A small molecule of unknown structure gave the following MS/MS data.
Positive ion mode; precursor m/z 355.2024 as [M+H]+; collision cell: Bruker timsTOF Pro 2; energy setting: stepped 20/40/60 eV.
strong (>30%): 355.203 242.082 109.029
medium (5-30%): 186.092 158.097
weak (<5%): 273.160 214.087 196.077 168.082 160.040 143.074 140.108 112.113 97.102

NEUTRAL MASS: 354.1943
PRECURSOR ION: C21H27N2O3+
FRAGMENTS: 242.082 C14H12NO3+, 158.097 C11H12N+, 109.029 C6H5O2+
FORMULA: C21H26N2O3
RDBE: 10
GROUPS: amide, benzene ring, piperidine, furan
SMILES: Cc1ccc(C(=O)N2CC(C)CC(C)C2)cc1NC(=O)c1ccoc1C
NAME: N-[5-(3,5-dimethylpiperidine-1-carbonyl)-2-methylphenyl]-2-methylfuran-3-carboxamide
